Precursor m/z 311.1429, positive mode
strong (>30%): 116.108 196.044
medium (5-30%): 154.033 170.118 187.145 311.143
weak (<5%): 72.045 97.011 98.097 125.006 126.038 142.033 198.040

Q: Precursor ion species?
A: [M+H]+
Q: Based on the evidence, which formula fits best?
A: C15H22N2O3S
Q: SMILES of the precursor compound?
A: c1ccc(CC(=O)NCCC(=O)N2CC(C)OC(C)C2)s1
Q: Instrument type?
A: Bruker timsTOF Pro 2
Q: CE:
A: 20 eV
Q: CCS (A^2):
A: 177.6
